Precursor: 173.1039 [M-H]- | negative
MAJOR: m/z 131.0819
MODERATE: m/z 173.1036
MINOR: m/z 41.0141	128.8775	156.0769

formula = C6H14N4O2
fragments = 156.0769 C6H10N3O2-
class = Carboxylic acids and derivatives / Amino acids, peptides, and analogues
smiles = NC(N)=NCCCC(N)C(=O)O
name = Arginine
reported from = Caenorhabditis elegans, Streptomyces clavuligerus, Pinus ponderosa, Phaseolus vulgaris and 20 more
instrument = Orbitrap ID-X
collision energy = 20% (normalized)
